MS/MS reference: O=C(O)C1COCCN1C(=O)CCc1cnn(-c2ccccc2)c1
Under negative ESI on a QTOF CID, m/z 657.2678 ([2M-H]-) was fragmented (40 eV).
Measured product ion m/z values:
328.1305 70 C17H18N3O4-
284.1409 2 C16H18N3O2-
215.0831 100
197.0718 5 C12H9N2O-
130.0512 8 C5H8NO3-
Collision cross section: 240.0
